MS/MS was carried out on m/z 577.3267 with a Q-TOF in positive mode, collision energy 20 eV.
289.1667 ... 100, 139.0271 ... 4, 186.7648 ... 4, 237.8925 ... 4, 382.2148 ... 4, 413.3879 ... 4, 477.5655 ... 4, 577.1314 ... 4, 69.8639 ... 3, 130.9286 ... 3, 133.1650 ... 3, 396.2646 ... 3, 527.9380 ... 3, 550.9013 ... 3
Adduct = [2M+H]+
Formula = C15H20N4O2
Fragments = 289.1667 C15H21N4O2+
Smiles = CCn1nnc2cc(C(=O)N(C)C3CCCC3O)ccc21
Name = 1-ethyl-N-[(1R,2R)-2-hydroxycyclopentyl]-N-methyl-1H-1,2,3-benzotriazole-5-carboxamide
